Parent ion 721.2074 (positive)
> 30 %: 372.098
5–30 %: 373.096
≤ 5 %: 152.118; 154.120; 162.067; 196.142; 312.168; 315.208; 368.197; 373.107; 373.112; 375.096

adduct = [2M+Na]+
formula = C16H19N3O4S
smiles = n1cc(S(=O)(=O)N2CCCC(C)C2C(=O)O)cn1-c1ccccc1
instrument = Bruker timsTOF Pro 2
collision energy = 60 eV
ccs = 275.5
